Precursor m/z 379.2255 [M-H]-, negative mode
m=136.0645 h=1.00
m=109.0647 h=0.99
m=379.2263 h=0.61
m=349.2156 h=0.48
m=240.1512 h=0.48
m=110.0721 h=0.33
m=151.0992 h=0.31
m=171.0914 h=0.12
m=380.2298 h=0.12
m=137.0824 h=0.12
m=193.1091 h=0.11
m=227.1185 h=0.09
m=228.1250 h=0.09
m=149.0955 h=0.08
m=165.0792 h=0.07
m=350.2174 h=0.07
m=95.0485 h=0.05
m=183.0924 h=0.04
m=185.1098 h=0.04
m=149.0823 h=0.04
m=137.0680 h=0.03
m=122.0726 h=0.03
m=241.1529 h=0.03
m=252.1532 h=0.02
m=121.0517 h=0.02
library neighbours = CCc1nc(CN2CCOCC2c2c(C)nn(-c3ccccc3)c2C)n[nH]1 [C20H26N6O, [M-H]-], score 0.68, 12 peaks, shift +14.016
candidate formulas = C21H28N6O (+0.8 ppm), C13H29F5N6O (+1.3 ppm), C19H33N4O2P (-3.5 ppm); 39 CHNOPSFCl formulas within 10 ppm
formula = C21H28N6O
fragments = 349.2156 C20H25N6-; 240.1512 C15H18N3-; 110.0721 C5H8N3-
smiles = CCc1nc(CN2CCOCC2c2c(C)nn(Cc3ccccc3)c2C)n[nH]1
instrument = Bruker timsTOF Pro 2
collision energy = 40 eV
ccs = 195.0
